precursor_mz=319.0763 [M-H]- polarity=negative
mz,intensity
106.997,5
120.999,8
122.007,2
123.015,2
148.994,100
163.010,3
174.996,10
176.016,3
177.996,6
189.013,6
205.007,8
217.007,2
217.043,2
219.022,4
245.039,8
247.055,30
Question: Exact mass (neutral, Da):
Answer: 320.0831
Question: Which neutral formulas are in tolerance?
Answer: C11H19ClF2O6 (-0.8 ppm), C15H16N2O4S (+1.6 ppm), C13H15F3N2O2S (+9.2 ppm); 78 CHNOPSFCl formulas within 10 ppm
Question: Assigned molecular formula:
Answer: C15H16N2O4S
Question: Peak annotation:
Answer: 247.055 C12H11N2O2S-; 174.996 C8H3N2OS-; 148.994 C7H3NOS-
Question: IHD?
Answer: 9
Question: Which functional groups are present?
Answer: carboxylic acid, amide, lactam, thioether, benzene ring, pyrrolidine
Question: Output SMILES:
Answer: N1C(=O)CCSc2ccc(C(=O)N3CCCC3C(=O)O)cc21
Question: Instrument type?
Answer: Bruker timsTOF Pro 2
Question: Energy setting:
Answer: 60 eV
Question: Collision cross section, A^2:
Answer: 175.7
